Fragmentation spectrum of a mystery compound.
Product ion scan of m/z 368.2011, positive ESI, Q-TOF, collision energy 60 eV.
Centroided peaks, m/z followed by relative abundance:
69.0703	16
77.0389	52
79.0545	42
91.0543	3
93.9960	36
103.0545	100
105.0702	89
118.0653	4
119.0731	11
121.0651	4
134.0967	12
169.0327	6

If [M+H]+ is correct, the neutral compound is 368.2011 - 1.0073 = 367.1938 Da.
Even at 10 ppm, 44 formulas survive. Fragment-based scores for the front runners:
C26H25NO +0.6 ppm, 89%
C16H23F2N7O +1.7 ppm, 90%
C18H29N3O3S +2.3 ppm, 100%
C23H26FNO2 -2.5 ppm, 90%
C19H22FN7 +4.8 ppm, 89%
Fragment-based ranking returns C18H29N3O3S; error = +2.3 ppm, RDBE = 6.
Fragment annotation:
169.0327 C8H9O2S+, loss of C10H21N3O
134.0967 C9H12N+, loss of C9H18N2O3S
119.0731 C8H9N+, loss of C10H21N2O3S
105.0702 C8H9+, loss of C10H21N3O3S
103.0545 C8H7+, loss of C10H23N3O3S
93.9960 CH4NO2S+, loss of C17H26N2O
79.0545 C6H7+, loss of C12H23N3O3S
77.0389 C6H5+, loss of C12H25N3O3S; phenyl
69.0703 C5H9+, loss of C13H21N3O3S
Product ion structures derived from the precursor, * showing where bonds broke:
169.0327 *C(C)c1cccc(S(*)(=O)=O)c1
119.0731 *NC(C)c1cccc(*)c1
105.0702 *c1cccc(C(*)C)c1
103.0545 *c1cccc(C(*)C)c1
Annotated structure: 1-(4,4-dimethylcyclohexyl)-3-{1-[3-(methylsulfamoyl)phenyl]ethyl}urea (C18H29N3O3S), CNS(=O)(=O)c1cccc(C(C)NC(=O)NC2CCC(C)(C)CC2)c1
